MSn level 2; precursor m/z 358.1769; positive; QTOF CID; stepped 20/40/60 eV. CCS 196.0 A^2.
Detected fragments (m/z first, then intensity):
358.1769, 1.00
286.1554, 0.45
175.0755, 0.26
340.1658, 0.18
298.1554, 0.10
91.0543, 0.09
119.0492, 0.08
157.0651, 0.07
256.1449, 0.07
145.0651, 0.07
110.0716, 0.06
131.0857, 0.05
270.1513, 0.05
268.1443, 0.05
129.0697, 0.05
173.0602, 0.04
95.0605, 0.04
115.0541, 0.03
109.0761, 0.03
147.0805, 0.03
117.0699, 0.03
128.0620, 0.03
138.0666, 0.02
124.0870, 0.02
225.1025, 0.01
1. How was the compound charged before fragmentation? [M+H]+
2. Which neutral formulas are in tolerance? C19H23N3O4 (+2.1 ppm), C11H27N5O6S (+4.0 ppm), C15H29ClFNO5 (-6.2 ppm), C16H24F5NO2 (-8.7 ppm); 53 CHNOPSFCl formulas within 10 ppm
3. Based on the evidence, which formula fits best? C19H23N3O4
4. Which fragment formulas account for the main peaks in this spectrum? 340.1658 C19H22N3O3+, 298.1554 C17H20N3O2+, 286.1554 C16H20N3O2+, 256.1449 C15H18N3O+, 175.0755 C11H11O2+, 157.0651 C11H9O+, 119.0492 C8H7O+, 91.0543 C7H7+
5. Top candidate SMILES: Cc1nn(CCC(=O)O)c(C)c1NC(=O)c1cccc(C2CCOC2)c1
